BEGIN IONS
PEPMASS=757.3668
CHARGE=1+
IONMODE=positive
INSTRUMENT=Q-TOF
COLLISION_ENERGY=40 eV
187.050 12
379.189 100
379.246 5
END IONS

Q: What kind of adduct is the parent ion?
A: [2M+H]+
Q: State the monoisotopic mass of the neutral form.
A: 378.1804
Q: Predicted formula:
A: C20H22N6O2
Q: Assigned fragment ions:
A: 187.050 C10H7N2O2+
Q: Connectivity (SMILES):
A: CN(C(=O)c1ccc(-n2cc[nH]c2=O)cc1)C1CCCN(c2cccnn2)C1
